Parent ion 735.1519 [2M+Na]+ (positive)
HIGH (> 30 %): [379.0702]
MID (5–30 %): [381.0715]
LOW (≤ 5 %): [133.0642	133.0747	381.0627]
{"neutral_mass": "356.0806", "formula": "C16H15F3N2O2S", "precursor_ion": "C32H30F6N4NaO4S2+", "smiles": "CC(=O)NC(CC(=O)Nc1cccc(C(F)(F)F)c1)c1cccs1", "name": "3-acetamido-3-(thiophen-2-yl)-N-[3-(trifluoromethyl)phenyl]propanamide", "instrument": "Bruker timsTOF Pro 2", "collision_energy": "60 eV", "ccs": "253.3"}
